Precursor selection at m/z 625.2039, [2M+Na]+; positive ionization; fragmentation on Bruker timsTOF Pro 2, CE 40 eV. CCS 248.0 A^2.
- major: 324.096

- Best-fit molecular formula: C15H15N3O4
- Assign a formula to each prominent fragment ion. 324.096 C15H15N3NaO4+
